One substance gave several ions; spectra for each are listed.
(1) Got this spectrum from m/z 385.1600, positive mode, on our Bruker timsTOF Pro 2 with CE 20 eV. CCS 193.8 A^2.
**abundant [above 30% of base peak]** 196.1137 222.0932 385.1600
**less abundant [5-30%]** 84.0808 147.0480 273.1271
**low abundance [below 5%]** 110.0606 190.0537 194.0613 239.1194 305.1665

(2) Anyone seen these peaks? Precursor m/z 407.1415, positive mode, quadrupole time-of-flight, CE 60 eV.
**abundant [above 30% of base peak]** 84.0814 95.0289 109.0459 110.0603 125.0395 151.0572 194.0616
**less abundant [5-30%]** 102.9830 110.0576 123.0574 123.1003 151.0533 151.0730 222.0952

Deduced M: 384.1527 from 385.1600 as [M+H]+, 384.1523 from 407.1415 as [M+Na]+.
Formula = C18H25FN2O4S
Fragments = from the [M+Na]+ precursor, 125.0395 C5H10NaS+, 110.0603 C6H8NO+, 110.0576 C4H9NNaO+, 95.0289 C6H4F+, 84.0814 C5H10N+
Smiles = CS(=O)(=O)CC1(CNC(=O)N2CCC(Oc3ccc(F)cc3)CC2)CC1
Name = 4-(4-fluorophenoxy)-N-{[1-(methanesulfonylmethyl)cyclopropyl]methyl}piperidine-1-carboxamide
